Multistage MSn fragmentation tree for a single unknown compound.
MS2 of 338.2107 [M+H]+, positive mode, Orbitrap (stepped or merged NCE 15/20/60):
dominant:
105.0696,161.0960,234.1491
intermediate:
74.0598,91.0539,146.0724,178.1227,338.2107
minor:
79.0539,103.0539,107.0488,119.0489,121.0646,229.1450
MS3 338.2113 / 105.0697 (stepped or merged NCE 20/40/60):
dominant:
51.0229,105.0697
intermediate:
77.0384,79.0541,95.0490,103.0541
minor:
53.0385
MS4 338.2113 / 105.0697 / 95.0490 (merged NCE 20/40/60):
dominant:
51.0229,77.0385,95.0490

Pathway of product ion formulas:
C22H28NO2+, minus C14H19NO2 gives C8H9+
Determine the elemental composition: C22H27NO2
Inferred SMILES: CCC(=O)N(C1CCc2c(cccc2OC)C1)C(C)c1ccccc1
